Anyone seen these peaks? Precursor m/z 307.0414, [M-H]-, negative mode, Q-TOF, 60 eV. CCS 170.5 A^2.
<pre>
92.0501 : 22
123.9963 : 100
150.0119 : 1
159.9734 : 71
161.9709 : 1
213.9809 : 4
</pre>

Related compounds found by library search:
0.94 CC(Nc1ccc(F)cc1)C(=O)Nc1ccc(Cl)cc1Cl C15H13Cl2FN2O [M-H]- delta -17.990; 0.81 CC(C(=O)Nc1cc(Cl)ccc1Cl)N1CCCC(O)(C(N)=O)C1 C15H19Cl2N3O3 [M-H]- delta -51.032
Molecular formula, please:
C15H14Cl2N2O
Report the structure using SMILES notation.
CC(Nc1ccccc1)C(=O)Nc1ccc(Cl)cc1Cl
What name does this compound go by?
N-(2,4-dichlorophenyl)-2-(phenylamino)propanamide
